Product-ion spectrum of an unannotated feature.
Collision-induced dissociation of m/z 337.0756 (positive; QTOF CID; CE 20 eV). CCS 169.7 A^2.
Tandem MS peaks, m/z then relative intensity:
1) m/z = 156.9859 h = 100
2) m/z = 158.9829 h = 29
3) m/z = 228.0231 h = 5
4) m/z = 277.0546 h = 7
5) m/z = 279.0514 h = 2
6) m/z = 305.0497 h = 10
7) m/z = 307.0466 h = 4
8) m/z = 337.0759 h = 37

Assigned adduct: [M+H]+. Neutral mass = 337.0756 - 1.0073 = 336.0683 Da.
Mass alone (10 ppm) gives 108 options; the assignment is C16H14ClFN2O3, error +1.9 ppm, RDBE 10.
The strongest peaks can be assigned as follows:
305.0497 C15H11ClFN2O2+, loss of methanol (CH4O)
277.0546 C14H11ClFN2O+, loss of C2H4O2
228.0231 C10H8ClFNO2+, loss of C6H7NO
156.9859 C7H3ClFO+, loss of C9H12N2O2
Fragments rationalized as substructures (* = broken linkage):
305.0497 *C(=O)CN(C(=O)c1cccc(F)c1Cl)c1cccc(C)n1
277.0546 *CN(C(=O)c1cccc(F)c1Cl)c1cccc(C)n1
156.9859 *C(=O)c1cccc(F)c1Cl
In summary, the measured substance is COC(=O)CN(C(=O)c1cccc(F)c1Cl)c1cccc(C)n1, of composition C16H14ClFN2O3.
